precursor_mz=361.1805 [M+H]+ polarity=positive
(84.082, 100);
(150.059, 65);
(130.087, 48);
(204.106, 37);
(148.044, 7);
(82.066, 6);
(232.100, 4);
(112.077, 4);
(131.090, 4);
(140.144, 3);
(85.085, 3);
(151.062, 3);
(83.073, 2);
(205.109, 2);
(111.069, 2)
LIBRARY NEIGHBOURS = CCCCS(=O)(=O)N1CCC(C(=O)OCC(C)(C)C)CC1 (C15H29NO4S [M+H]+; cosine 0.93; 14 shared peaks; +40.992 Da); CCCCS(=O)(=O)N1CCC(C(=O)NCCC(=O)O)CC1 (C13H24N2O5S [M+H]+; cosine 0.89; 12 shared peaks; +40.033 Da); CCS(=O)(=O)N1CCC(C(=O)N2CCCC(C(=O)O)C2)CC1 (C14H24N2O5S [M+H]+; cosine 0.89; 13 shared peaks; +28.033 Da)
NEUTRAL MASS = 360.1719
FORMULA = C16H28N2O5S
FRAGMENTS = 150.059 C5H12NO2S+, 130.087 C6H12NO2+, 84.082 C5H10N+
GROUPS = carboxylic acid; amide; sulfonamide; piperidine
SMILES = CCCCS(=O)(=O)N1CCC(C(=O)N2CCCCC2C(=O)O)CC1
INSTRUMENT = Bruker timsTOF Pro 2
COLLISION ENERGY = 40 eV
CCS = 183.0
